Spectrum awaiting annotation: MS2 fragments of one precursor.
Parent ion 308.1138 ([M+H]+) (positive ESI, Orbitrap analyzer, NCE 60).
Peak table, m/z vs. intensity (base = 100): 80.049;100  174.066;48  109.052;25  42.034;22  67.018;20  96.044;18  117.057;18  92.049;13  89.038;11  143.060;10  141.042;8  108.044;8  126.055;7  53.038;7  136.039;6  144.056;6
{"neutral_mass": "307.1069", "precursor_ion": "C16H14N5O2+", "fragments": "108.044 C6H6NO+; 96.044 C5H6NO+; 92.049 C6H6N+; 80.049 C5H6N+", "formula": "C16H13N5O2", "rdbe": "13", "smiles": "Cn1nc2ccccc2c1-c1noc(-c2ccn(C)c(=O)c2)n1"}
